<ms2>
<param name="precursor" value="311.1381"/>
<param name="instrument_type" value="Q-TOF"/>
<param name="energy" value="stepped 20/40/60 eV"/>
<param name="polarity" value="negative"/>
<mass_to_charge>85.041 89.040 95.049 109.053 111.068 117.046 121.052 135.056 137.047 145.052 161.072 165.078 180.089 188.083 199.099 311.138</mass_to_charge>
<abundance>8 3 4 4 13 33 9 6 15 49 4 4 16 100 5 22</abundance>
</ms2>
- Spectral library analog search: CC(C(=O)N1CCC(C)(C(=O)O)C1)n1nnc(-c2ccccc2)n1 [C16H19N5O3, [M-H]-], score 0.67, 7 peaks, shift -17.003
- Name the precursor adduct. [M-H]-
- Which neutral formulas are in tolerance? C14H16N8O (+2.1 ppm), C13H20F4N2O2 (-2.3 ppm), C10H21FN4O6 (+2.8 ppm), C14H24N4S2 (+3.6 ppm), C9H22FN6O3P (-6.8 ppm); 36 CHNOPSFCl formulas within 10 ppm
- Give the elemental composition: C14H16N8O
- Deduce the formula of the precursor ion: C14H15N8O-
- What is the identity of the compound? N-[(5-methyl-1H-1,2,4-triazol-3-yl)methyl]-2-(5-phenyl-2H-1,2,3,4-tetrazol-2-yl)propanamide
- Connectivity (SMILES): Cc1nc(CNC(=O)C(C)n2nnc(-c3ccccc3)n2)n[nH]1
